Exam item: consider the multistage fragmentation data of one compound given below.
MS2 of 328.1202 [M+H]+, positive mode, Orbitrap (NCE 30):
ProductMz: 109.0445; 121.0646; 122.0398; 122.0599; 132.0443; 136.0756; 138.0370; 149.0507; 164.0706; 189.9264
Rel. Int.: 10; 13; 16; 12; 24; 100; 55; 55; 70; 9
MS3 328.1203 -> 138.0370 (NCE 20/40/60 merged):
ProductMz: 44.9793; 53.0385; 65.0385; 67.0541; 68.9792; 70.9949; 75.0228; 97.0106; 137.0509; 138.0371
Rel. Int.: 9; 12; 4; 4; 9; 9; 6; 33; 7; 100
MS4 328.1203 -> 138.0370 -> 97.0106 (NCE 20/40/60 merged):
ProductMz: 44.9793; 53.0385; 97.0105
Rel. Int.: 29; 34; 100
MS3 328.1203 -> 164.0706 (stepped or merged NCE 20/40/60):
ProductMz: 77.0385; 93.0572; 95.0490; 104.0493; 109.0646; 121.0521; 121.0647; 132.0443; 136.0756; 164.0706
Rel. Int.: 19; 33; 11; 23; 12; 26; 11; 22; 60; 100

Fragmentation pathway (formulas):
C16H15FN5O2+ -(C7H5FN4)-> C9H10NO2+
So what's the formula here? C16H14FN5O2. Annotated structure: COc1ccccc1NC(=O)Cn1nnc(-c2ccccc2F)n1.
